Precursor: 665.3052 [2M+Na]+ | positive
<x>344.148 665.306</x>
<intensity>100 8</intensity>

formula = C17H23NO5
instrument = Bruker timsTOF Pro 2
collision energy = stepped 20/40/60 eV
ccs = 238.9
